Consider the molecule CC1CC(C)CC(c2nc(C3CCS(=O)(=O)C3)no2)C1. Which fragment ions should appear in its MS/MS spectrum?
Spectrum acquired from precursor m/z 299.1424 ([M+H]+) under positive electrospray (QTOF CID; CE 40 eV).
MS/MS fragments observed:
69.071	43	C5H9+
95.061	7	C5H7N2+
97.076	3	C5H9N2+
111.118	100	C8H15+
119.016	10	C4H7O2S+
207.149	33	C12H19N2O+
233.165	7	C14H21N2O+
299.143	94	C14H23N2O3S+
Collision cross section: 172.4
